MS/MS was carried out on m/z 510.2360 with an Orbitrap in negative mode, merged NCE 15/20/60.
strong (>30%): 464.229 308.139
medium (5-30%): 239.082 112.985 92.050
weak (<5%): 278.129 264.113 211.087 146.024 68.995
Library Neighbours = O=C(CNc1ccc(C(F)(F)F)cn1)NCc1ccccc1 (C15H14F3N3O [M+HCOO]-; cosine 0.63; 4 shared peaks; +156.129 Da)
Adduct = [M+HCOO]-
Candidate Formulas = C16H33FN9O4P (+0.2 ppm), C25H31N5O4 (+0.4 ppm), C15H38ClFN7O4P (-3.8 ppm); 65 CHNOPSFCl formulas within 5 ppm
Formula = C25H31N5O4
Fragments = 464.229 C25H30N5O4-; 308.139 C18H18N3O2-; 278.129 C17H16N3O-; 239.082 C14H11N2O2-; 92.050 C6H6N-
Rdbe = 13
Smiles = O=C(NCCN1CCOCC1)Nc1ccc(C(=O)C=Cc2cccc(N3CCOCC3)n2)cc1
